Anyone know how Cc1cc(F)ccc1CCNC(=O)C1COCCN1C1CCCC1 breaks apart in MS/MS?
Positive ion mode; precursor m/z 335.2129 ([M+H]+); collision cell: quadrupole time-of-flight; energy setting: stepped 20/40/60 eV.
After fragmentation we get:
154.1236 100 C9H16NO+
335.2134 63 C19H28FN2O2+
86.0612 39 C4H8NO+
267.1509 7 C14H20FN2O2+
137.0766 4 C9H10F+
